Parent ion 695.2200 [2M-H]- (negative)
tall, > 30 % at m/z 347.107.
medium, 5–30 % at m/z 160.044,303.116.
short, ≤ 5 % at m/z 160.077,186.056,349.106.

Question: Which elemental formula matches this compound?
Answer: C17H20N2O4S
Question: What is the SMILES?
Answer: CN1C(=O)CC(C(=O)NC2(C(=O)O)CCSCC2)c2ccccc21
Question: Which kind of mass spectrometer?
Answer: Bruker timsTOF Pro 2
Question: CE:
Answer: stepped 20/40/60 eV
Question: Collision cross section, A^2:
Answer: 247.5
